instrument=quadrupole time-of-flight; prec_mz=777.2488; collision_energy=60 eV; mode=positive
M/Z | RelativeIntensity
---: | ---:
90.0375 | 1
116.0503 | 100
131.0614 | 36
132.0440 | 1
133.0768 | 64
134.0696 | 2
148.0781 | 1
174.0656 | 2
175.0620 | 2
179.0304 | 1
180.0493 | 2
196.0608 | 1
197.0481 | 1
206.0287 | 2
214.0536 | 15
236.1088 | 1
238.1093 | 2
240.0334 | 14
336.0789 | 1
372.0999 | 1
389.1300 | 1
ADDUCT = [2M+H]+
FORMULA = C18H20N4O4S
FRAGMENTS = 133.0768 C8H9N2+; 131.0614 C8H7N2+; 116.0503 C8H6N+
SMILES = COc1ccc(CCNC(=O)NCc2ccc(C#N)cc2)cc1S(N)(=O)=O
